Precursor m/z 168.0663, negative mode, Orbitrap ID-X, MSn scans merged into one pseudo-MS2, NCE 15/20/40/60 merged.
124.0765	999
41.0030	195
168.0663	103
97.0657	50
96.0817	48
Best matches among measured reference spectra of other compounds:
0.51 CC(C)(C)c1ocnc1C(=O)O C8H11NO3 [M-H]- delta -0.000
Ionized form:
[M-H]-
Elemental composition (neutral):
C8H11NO3
Major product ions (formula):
124.0765 C7H10NO-, 96.0817 C6H10N-
Which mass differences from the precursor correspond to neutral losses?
CO2 (carbon dioxide) to 124.0765
Give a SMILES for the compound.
CC(C)(C)c1ncc(C(=O)O)o1
